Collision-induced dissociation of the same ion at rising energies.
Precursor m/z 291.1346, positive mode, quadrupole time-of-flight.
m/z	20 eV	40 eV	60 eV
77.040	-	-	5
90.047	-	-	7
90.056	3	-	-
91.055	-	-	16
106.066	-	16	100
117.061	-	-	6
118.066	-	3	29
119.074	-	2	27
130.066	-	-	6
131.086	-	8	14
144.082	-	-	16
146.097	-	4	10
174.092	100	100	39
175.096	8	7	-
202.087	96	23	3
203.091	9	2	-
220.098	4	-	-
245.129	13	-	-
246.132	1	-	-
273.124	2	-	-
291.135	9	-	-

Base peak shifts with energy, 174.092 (C11H12NO+) first, then 106.066 (C7H8N+) at the top of the ramp.
1. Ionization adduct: [M+H]+
2. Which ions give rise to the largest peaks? 245.129 C14H17N2O2+; 202.087 C12H12NO2+; 174.092 C11H12NO+; 146.097 C10H12N+; 144.082 C10H10N+; 131.086 C10H11+; 119.074 C8H9N+; 118.066 C8H8N+
3. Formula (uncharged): C15H18N2O4
4. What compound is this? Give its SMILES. CC(NC(=O)Cc1ccc(N2CCCC2=O)cc1)C(=O)O
5. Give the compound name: (2S)-2-{2-[4-(2-oxopyrrolidin-1-yl)phenyl]acetamido}propanoic acid
